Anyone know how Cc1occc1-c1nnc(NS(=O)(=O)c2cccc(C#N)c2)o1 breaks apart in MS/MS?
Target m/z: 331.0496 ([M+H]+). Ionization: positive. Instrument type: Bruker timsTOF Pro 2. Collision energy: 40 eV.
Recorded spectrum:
96.0448:73 102.0341:329[C7H4N+] 107.0372:102 108.0444:71 109.0290:543 115.0872:224 121.0401:91[C6H5N2O+] 122.0482:197[C6H6N2O+] 124.0398:370 130.0404:73 136.0516:141[C6H6N3O+] 137.0585:83 153.0101:127[C6H5N2OS+] 155.0080:96 164.0461:163[C7H6N3O2+] 165.0539:999
CCS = 176.6
